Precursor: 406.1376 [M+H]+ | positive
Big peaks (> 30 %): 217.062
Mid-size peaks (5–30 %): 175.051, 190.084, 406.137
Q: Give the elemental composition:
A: C20H18F3N3O3
Q: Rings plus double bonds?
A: 12
Q: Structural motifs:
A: amide; benzene ring; pyrimidine; trifluoromethyl
Q: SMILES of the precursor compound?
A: CN(Cc1ccccc1C(F)(F)F)C(=O)CCn1c(=O)[nH]c(=O)c2ccccc21
Q: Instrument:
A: Bruker timsTOF Pro 2
Q: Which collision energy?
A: 20 eV
Q: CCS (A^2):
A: 186.0
